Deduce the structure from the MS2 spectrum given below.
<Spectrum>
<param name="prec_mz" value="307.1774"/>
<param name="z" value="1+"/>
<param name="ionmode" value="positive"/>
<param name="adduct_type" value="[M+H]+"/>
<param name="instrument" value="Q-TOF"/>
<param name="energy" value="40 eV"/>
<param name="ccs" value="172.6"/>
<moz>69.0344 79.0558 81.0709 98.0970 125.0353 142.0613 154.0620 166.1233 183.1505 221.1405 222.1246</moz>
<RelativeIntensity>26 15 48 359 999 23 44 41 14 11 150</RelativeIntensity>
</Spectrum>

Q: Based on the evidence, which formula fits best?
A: C15H22N4O3
Q: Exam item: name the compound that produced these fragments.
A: N-[(3S)-1-(5-methoxy-1H-pyrazole-3-carbonyl)azepan-3-yl]cyclopropanecarboxamide
Q: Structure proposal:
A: COc1cc(C(=O)N2CCCCC(NC(=O)C3CC3)C2)n[nH]1
